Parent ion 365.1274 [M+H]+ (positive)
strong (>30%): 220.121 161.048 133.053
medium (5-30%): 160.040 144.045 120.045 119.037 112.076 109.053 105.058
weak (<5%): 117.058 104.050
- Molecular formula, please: C16H20N4O4S
- The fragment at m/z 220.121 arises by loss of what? C4H5N2O2S
- Structure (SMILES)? C(CC)NC(=O)C1CN(S(=O)(=O)c2cnn(C)c2)c2ccccc2O1
- Instrument: Bruker timsTOF Pro 2
- Energy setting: stepped 20/40/60 eV
- Collision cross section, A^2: 178.9
